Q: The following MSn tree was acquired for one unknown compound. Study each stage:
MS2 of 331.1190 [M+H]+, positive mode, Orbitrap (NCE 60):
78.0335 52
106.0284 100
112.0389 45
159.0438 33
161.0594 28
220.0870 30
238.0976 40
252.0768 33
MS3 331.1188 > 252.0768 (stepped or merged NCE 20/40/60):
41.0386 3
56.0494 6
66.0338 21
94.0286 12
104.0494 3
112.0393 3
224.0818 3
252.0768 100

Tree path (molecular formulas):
C19H15N4O2+ -(C5H5N)-> C14H10N3O2+
FORMULA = C19H14N4O2
SMILES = Cc1cc(-c2nc3ncccc3o2)ccc1NC(=O)c1cccnc1
